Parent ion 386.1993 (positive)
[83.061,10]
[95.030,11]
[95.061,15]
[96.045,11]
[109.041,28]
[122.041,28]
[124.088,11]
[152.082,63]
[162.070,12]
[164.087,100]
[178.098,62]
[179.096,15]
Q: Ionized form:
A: [M+H]+
Q: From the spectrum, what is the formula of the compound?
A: C20H24FN5O2
Q: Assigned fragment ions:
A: 178.098 C9H12N3O+; 164.087 C10H11FN+; 152.082 C7H10N3O+; 122.041 C7H5FN+; 95.061 C5H7N2+
Q: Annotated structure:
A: COc1ccnc(N2CCN(C3CCCN(c4cccc(F)c4)C3=O)CC2)n1
Q: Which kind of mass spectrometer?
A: Bruker timsTOF Pro 2
Q: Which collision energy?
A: 60 eV
Q: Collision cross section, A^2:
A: 196.6
